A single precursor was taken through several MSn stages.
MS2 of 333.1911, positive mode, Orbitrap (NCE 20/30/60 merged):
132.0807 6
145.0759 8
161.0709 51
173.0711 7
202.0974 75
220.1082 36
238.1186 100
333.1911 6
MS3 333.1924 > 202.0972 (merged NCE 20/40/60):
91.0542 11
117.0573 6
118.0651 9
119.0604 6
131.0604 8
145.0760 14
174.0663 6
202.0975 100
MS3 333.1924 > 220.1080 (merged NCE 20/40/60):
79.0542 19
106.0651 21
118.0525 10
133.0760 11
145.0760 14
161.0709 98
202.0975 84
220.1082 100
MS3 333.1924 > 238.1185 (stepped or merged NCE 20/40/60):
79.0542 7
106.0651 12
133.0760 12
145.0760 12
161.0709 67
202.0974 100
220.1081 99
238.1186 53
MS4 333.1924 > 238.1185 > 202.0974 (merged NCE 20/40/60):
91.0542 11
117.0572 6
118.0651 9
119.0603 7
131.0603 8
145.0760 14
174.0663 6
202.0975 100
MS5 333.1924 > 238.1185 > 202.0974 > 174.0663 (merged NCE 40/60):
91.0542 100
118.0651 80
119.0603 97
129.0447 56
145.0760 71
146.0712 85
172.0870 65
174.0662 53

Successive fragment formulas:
C17H25N4O3+ -(C6H13NO2)-> C11H12N3O+
C17H25N4O3+ -(C6H11NO)-> C11H14N3O2+
Precursor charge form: [M+H]+. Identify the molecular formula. C17H24N4O3. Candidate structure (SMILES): c12c(C(=O)N3CCOCC34CC4)cnn1CCC(CNC(C)=O)C2.
